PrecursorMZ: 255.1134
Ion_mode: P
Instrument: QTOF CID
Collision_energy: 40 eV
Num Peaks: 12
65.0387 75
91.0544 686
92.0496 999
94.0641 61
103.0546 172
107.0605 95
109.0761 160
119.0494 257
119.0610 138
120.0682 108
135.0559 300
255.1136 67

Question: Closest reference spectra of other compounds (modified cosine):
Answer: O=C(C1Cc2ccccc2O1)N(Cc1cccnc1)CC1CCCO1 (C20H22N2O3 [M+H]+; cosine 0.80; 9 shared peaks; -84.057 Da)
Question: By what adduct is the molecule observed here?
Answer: [M+H]+
Question: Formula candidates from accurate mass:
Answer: C7H16ClFN6O (+1.2 ppm), C9H20Cl2N4 (-1.5 ppm), C15H14N2O2 (+2.3 ppm), C10H15ClN6 (+5.7 ppm); 18 CHNOPSFCl formulas within 10 ppm
Question: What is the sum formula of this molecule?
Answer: C15H14N2O2
Question: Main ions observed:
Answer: 135.0559 C7H7N2O+; 92.0496 C6H6N+; 91.0544 C7H7+
Question: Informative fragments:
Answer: 91.0544 = benzyl/tropylium
Question: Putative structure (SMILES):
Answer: O=C(NCc1cccnc1)C1Cc2ccccc2O1
Question: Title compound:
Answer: N-[(pyridin-3-yl)methyl]-2,3-dihydro-1-benzofuran-2-carboxamide
